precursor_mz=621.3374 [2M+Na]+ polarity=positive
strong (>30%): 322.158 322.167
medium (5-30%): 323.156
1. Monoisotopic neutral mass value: 299.1746
2. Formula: C16H21N5O
3. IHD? 9
4. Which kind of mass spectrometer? Bruker timsTOF Pro 2
5. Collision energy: 60 eV
6. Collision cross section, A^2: 245.3
